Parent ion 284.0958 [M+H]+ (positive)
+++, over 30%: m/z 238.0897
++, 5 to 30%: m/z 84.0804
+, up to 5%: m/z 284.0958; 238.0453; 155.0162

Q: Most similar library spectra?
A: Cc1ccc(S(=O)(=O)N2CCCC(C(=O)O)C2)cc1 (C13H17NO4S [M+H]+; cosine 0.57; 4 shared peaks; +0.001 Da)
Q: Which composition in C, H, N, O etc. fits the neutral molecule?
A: C13H17NO4S
Q: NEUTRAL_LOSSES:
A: CH2O2 (formic acid (or H2O + CO)) to 238.0897
Q: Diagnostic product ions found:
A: 84.0804 = tetrahydropyridinium (piperidine type)
Q: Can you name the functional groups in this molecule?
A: carboxylic acid, sulfonamide, benzene ring, piperidine
Q: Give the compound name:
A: 1-(Toluene-4-sulfonyl)-piperidine-2-carboxylic acid
Q: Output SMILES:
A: Cc1ccc(S(=O)(=O)N2CCCCC2C(=O)O)cc1
Q: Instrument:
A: Orbitrap ID-X
Q: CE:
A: NCE 15
